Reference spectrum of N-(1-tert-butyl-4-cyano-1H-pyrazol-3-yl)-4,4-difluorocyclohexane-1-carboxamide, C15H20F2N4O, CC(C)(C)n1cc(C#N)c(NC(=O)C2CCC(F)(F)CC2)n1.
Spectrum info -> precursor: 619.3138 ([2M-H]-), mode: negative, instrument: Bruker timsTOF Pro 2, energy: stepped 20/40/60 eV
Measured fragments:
S (>30%): m/z 309.1536
M (5-30%): m/z 289.1470 253.0908
